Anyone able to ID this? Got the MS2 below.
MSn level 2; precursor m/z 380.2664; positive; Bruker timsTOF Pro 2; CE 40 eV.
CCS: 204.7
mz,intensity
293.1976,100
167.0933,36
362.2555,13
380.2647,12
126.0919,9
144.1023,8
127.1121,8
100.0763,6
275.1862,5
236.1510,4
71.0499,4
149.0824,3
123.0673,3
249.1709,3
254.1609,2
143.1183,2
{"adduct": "[M+H]+", "formula": "C19H33N5O3", "rdbe": "6", "name": "1-(morpholin-4-yl)-3-[(6-{[2-(propan-2-yl)oxan-3-yl]amino}pyrimidin-4-yl)amino]propan-2-ol", "smiles": "C1(Nc2cc(NCC(O)CN3CCOCC3)ncn2)CCCOC1C(C)C"}
